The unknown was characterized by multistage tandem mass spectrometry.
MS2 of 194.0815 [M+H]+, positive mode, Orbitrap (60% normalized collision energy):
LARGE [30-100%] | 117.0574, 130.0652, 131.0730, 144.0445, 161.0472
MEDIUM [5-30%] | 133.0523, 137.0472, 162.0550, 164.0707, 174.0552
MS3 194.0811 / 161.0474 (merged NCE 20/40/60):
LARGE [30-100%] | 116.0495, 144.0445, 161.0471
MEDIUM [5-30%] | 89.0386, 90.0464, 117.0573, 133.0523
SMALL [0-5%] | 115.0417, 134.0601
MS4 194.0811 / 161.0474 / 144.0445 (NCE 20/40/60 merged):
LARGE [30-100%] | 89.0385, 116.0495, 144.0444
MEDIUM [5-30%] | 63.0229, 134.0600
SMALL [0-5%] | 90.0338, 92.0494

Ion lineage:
C10H12NO3+, minus CH5O gives C9H7NO2+, minus HO gives C9H6NO+
1. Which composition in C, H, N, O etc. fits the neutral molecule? C10H11NO3
2. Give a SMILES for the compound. O=C(O)c1ccnc(C2CCCO2)c1
